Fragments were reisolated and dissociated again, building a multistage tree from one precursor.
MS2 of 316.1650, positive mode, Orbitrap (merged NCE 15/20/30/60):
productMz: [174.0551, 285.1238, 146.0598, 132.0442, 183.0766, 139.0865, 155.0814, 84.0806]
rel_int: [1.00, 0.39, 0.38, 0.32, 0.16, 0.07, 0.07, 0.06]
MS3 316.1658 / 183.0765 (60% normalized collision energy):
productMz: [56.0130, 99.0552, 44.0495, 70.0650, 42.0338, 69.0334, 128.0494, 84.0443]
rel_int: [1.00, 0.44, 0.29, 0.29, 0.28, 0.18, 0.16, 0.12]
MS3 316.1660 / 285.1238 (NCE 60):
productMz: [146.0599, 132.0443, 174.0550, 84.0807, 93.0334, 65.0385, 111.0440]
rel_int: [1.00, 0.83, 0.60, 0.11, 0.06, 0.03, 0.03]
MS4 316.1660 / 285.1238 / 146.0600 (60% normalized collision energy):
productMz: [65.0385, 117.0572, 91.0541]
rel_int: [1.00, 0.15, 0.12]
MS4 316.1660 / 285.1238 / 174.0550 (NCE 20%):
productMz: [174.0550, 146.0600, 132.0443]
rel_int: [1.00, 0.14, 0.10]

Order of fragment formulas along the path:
C17H22N3O3+, minus CH5N gives C16H17N2O3+, minus C7H9NO2 gives C9H8NO+
C17H22N3O3+, minus CH5N gives C16H17N2O3+, minus C6H9NO gives C10H8NO2+
Question: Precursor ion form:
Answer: [M+H]+
Question: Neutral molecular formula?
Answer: C17H21N3O3
Question: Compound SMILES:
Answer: CNC(=O)C1CCCCN1C(=O)CCc1nc2ccccc2o1
